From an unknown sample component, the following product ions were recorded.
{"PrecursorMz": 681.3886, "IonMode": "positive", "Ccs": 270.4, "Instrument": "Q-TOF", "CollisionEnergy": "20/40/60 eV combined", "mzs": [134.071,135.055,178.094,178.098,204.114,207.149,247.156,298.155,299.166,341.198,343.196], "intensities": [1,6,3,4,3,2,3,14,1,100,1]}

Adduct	[2M+H]+
Precursor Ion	C38H49N8O4+
Formula	C19H24N4O2
Smiles	O=C(c1cc(C2CC2)[nH]n1)N1CCN(CCOc2ccccc2)CC1
